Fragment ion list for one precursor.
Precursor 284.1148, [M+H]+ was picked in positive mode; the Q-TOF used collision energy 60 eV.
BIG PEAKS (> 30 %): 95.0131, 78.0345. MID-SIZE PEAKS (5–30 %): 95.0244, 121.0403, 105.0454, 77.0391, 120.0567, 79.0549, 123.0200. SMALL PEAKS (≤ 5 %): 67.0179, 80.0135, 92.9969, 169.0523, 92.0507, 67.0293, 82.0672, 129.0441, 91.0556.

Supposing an [M+H]+ ion, M works out to 284.1148 - 1.0073 = 283.1075 Da.
Formula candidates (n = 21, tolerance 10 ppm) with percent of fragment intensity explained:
C11H14FN5O3 -1.9 ppm, 100%
C14H13N5O2 +2.1 ppm, 100%
C12H18N3O3P -3.7 ppm, 100%
C9H14ClN9 +5.1 ppm, 100%
C9H14ClN9 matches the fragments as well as C14H13N5O2; still, the formula is C14H13N5O2 (+2.1 ppm, RDBE 11).
Candidate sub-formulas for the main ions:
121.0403 C6H5N2O+, loss of C8H9N3O
120.0567 C6H6N3+, loss of C8H8N2O2
105.0454 C6H5N2+, loss of C8H9N3O2
95.0244 C4H3N2O+, loss of C10H11N3O
78.0345 C5H4N+, loss of C9H10N4O2
Fragment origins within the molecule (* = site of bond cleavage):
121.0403 *CCn1nc(*)ccc1=O
95.0244 *c1ccc(=O)n(*)n1
78.0345 *c1ccccn1
Our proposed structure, CCCn1nc(-c2nc(-c3ccccn3)no2)ccc1=O, matches the formula C14H13N5O2.
